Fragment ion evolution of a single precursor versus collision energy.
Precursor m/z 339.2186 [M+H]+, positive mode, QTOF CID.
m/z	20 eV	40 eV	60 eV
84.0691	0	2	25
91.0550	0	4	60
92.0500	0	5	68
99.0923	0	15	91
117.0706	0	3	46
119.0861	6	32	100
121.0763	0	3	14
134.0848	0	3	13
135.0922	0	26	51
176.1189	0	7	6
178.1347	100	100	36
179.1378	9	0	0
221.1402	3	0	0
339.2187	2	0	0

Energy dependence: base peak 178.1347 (C10H16N3+) at low CE -> 119.0861 (C9H11+) at high CE.
Q: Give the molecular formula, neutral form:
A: C20H26N4O
Q: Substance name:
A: N-[1-(4-methylphenyl)ethyl]-4-[(pyridin-2-yl)methyl]piperazine-1-carboxamide
Q: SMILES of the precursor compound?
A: Cc1ccc(C(C)NC(=O)N2CCN(Cc3ccccn3)CC2)cc1
